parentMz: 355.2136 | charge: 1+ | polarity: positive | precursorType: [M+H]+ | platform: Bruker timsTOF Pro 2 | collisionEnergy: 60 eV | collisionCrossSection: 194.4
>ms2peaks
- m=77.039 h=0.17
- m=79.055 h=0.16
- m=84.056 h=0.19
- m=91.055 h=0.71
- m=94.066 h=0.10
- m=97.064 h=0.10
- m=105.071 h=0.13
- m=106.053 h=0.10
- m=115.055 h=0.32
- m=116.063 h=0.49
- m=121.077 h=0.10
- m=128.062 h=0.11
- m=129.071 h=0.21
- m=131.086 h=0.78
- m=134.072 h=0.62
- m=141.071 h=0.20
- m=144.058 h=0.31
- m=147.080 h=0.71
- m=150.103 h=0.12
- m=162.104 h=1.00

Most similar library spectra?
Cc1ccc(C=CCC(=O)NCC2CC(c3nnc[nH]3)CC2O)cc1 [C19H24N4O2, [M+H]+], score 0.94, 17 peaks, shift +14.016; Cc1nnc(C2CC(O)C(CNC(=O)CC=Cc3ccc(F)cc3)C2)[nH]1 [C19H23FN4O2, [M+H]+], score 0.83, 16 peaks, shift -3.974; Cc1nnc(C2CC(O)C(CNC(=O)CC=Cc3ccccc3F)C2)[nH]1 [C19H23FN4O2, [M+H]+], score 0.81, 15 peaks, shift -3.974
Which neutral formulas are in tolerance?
C15H29F3N4S (-0.5 ppm), C20H26N4O2 (+2.1 ppm), C19H31ClN2O2 (-3.1 ppm), C15H27ClN8 (+4.5 ppm), C16H32ClFN2O3 (-6.3 ppm); 39 CHNOPSFCl formulas within 10 ppm
What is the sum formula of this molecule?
C20H26N4O2
Fragment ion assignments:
162.104 C9H12N3+; 147.080 C10H11O+; 134.072 C7H8N3+; 131.086 C10H11+; 91.055 C7H7+
Which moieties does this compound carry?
amide, alcohol, benzene ring
What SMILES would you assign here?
Cc1ccc(C=CCC(=O)NCC2CC(c3nnc(C)[nH]3)CC2O)cc1
